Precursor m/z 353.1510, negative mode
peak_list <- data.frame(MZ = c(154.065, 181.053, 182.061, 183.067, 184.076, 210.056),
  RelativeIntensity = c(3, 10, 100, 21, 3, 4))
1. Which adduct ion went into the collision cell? [M-H]-
2. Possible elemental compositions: C20H22N2O4 (+0.9 ppm), C17H26ClF3O2 (+2.6 ppm), C10H20F6N6O (-5.7 ppm), C19H25F2O2P (+6.4 ppm), C15H28F2N2OS2 (-8.0 ppm); 66 CHNOPSFCl formulas within 10 ppm
3. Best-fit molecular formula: C20H22N2O4
4. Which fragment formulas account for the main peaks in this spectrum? 210.056 C13H8NO2-; 182.061 C12H8NO-; 181.053 C12H7NO-
5. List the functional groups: carboxylic acid, amide, methoxy, aniline nitrogen, benzene ring, piperidine
6. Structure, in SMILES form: COc1cccc(Nc2ccccc2C(=O)N2CCCC(C(=O)O)C2)c1
7. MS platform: Bruker timsTOF Pro 2
8. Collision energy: 60 eV
9. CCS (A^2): 184.6
